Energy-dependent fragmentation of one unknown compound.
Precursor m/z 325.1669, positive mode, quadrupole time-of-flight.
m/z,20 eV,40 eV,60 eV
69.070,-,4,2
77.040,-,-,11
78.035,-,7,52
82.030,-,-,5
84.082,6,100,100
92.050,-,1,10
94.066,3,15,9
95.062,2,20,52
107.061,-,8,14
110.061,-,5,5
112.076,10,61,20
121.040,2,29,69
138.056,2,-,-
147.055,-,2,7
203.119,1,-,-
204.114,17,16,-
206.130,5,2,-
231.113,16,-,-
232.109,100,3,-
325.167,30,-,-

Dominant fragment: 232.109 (C12H14N3O2+) at low energy, 84.082 (C5H10N+) at high energy.
ADDUCT	[M+H]+
FRAGMENTS	232.109 C12H14N3O2+; 231.113 C13H15N2O2+; 204.114 C11H14N3O+; 121.040 C6H5N2O+; 112.076 C6H10NO+; 107.061 C6H7N2+; 95.062 C5H7N2+; 94.066 C6H8N+
FORMULA	C18H20N4O2
SMILES	O=C(Nc1cccnc1)C1CCCN(C(=O)Nc2ccccc2)C1
